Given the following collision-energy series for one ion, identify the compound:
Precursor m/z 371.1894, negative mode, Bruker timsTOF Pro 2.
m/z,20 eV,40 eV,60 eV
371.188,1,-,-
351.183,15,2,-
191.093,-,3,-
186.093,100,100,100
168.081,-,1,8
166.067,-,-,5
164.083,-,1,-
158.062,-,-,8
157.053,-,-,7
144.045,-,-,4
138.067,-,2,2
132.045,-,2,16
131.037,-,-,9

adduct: [M-H]-
fragments: 351.183 C20H23N4O2-; 186.093 C12H12NO-; 132.045 C8H6NO-
formula: C20H25FN4O2
smiles: COCc1nc2n(n1)CC(NC(=O)C1(c3ccccc3F)CCCC1)CC2
